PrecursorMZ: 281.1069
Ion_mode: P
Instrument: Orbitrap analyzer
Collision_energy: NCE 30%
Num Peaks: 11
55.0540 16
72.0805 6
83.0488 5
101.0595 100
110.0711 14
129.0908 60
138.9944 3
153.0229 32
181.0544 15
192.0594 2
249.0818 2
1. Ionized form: [M+H]+
2. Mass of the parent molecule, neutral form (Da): 280.0994
3. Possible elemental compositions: C12H16N4O2S (+0.8 ppm), C9H17FN4O3S (-3.3 ppm), C9H14F2N4O4 (+4.7 ppm); 13 CHNOPSFCl formulas within 5 ppm
4. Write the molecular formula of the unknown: C12H16N4O2S
5. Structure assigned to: ethyl 4-(7H-purin-8-ylsulfanyl)pentanoate
6. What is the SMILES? CCOC(=O)CCC(C)Sc1nc2ncncc2[nH]1
